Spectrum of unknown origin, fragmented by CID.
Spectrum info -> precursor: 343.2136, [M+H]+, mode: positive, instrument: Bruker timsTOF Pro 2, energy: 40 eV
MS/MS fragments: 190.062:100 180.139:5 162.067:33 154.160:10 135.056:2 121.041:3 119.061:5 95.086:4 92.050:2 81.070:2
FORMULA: C19H26N4O2
SMILES: C1CCCCC12CCCN(C(=O)Nc1cc(-c3ccco3)nn1C)C2
NAME: N-[3-(furan-2-yl)-1-methyl-1H-pyrazol-5-yl]-2-azaspiro[5.5]undecane-2-carboxamide
